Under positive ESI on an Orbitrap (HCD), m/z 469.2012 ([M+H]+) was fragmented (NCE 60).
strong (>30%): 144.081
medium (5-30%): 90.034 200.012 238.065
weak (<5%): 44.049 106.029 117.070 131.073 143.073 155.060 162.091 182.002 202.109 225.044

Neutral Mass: 468.1944
Precursor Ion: C23H29N6O3S+
Formula: C23H28N6O3S
Rdbe: 13
Smiles: CCC(C)n1nnc2cc(S(=O)(=O)N(C)CC(=O)NCCc3c[nH]c4ccccc34)ccc21
